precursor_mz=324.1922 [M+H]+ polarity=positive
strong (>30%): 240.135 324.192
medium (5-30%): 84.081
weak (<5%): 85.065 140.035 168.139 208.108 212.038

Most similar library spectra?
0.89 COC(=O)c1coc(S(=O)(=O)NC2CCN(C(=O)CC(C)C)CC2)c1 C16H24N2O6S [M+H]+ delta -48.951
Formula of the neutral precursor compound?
C16H25N3O4
Which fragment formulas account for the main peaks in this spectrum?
240.135 C11H18N3O3+, 168.139 C10H18NO+, 84.081 C5H10N+
To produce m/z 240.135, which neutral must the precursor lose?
C5H8O
Which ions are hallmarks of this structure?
84.081 = tetrahydropyridinium (piperidine type)
Any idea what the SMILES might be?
N1(C(=O)CC(C)C)CCC(NC(=O)c2conc2COC)CC1
MS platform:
Bruker timsTOF Pro 2
Which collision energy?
20 eV
Collision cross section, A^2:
178.4
